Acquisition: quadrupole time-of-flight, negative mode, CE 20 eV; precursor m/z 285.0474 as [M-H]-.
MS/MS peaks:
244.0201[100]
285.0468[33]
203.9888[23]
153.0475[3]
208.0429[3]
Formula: C12H15ClN2O2S. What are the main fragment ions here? 244.0201 C10H11ClNO2S-; 203.9888 C7H7ClNO2S-. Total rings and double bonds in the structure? 6. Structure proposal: CCC(CC#N)NS(=O)(=O)c1cc(C)ccc1Cl. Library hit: 2-chloro-N-(1-cyanobutan-2-yl)-5-methylbenzene-1-sulfonamide.
